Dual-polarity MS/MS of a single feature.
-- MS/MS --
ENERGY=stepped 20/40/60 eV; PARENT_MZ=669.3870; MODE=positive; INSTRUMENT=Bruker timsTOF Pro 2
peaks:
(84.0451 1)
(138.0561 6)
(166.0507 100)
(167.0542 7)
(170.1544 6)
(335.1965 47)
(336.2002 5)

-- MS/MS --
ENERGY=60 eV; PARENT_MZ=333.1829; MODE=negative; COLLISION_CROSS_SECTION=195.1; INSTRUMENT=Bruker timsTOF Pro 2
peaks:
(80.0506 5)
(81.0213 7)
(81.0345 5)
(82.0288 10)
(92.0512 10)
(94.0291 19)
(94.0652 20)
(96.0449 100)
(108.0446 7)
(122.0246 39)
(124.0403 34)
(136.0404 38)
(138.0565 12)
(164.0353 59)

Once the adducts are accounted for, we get 334.1899 from 669.3870 as [2M+H]+; 334.1902 from 333.1829 as [M-H]-.
Q: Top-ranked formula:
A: C18H26N2O4
Q: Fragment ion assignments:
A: from the [M-H]- precursor, 164.0353 C8H6NO3-; 136.0404 C7H6NO2-; 124.0403 C6H6NO2-; 122.0246 C6H4NO2-; 96.0449 C5H6NO-
Q: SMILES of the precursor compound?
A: CCOC1CC(NC(=O)Cn2c(C)cc(O)cc2=O)C12CCCC2
